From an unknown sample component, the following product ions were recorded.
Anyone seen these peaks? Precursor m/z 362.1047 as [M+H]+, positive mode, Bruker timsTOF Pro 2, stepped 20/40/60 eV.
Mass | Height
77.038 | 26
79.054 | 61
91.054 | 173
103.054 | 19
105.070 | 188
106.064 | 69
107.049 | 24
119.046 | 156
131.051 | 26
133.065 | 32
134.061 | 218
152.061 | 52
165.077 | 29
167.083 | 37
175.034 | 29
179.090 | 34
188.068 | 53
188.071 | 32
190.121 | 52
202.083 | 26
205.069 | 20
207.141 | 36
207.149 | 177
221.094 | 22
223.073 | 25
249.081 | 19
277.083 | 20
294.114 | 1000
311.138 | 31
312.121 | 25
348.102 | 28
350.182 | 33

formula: C18H19NO5S
smiles: COc1cccc(CS(=O)(=O)N2CCC(C(=O)O)c3ccccc32)c1
